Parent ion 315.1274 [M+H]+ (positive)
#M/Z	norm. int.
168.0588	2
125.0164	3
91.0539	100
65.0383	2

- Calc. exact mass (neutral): 314.1201
- Best-fit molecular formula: C16H18N4OS
- Calculate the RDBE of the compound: 10
- What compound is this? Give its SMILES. O=C1CN(c2nnc(C3CC3)s2)CCN1Cc1ccccc1
- Instrument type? Orbitrap ID-X
- Energy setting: 60% (normalized)
